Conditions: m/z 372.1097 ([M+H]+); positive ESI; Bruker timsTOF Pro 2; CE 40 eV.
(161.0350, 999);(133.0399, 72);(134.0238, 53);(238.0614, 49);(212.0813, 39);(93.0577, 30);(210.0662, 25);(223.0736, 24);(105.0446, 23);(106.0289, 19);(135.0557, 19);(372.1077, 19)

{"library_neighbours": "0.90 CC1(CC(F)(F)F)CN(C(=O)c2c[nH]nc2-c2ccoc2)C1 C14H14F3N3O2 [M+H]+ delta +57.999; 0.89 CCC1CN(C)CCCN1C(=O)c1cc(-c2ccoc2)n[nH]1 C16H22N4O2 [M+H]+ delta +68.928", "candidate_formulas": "C20H13N5O3 (+1.6 ppm), C15H19FN3O5P (-6.0 ppm), C17H17N5O3S (-7.5 ppm), C11H22ClF4N3O2S (-8.9 ppm); 113 CHNOPSFCl formulas within 10 ppm", "formula": "C20H13N5O3", "smiles": "N#Cc1cc(Oc2ccc(NC(=O)c3cn[nH]c3-c3ccco3)cc2)ccn1"}
